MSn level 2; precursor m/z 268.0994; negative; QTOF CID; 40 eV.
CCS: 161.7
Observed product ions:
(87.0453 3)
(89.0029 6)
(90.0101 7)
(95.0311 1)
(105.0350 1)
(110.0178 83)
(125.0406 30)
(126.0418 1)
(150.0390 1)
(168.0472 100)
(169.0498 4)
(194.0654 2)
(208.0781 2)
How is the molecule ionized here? [M-H]-
Formula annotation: C13H16FNO4
Can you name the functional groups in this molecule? carboxylic acid; amide; methoxy; benzene ring; aryl fluoride
In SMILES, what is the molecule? COc1cc(C(=O)NCC(C)(C)C(=O)O)ccc1F
